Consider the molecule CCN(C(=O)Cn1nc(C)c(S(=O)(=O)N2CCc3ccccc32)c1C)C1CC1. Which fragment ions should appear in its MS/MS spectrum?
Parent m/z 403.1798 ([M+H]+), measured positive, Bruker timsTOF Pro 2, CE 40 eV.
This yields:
84.081 | 9 = C5H10N+
86.097 | 8 = C5H12N+
91.055 | 6 = C7H7+
108.069 | 7 = C6H8N2+
109.077 | 29 = C6H9N2+
112.076 | 13 = C6H10NO+
118.066 | 56 = C8H8N+
119.074 | 100 = C8H9N+
132.082 | 6
155.028 | 10 = C6H7N2OS+
171.023 | 8
173.039 | 36
183.023 | 5
192.114 | 17 = C10H14N3O+
221.153 | 59
290.097 | 6 = C14H16N3O2S+
Ion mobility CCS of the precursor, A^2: 196.5
